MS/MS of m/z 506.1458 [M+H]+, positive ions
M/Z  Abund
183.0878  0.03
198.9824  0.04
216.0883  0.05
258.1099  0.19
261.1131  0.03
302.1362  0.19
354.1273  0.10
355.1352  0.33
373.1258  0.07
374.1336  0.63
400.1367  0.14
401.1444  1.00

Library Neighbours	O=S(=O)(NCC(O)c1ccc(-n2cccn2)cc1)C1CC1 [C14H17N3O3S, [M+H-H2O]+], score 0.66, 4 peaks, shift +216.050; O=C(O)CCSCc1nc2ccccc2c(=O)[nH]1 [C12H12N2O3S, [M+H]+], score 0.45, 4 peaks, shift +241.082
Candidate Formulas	C11H22F6N9O5P (-0.1 ppm), C26H21F2N5O2S (+0.2 ppm), C30H29Cl2NS (-2.5 ppm), C21H21F6N5OS (+2.8 ppm); 217 CHNOPSFCl formulas within 5 ppm
Formula	C26H21F2N5O2S
Class	Benzimidazoles / Phenylbenzimidazoles
Smiles	Cn1cc(-c2ccc3c(c2)ncn3-c2cc(NS(=O)(=O)C3CC3)cc(-c3ccc(F)cc3F)c2)cn1
Instrument	Orbitrap ID-X
Collision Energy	NCE 60%
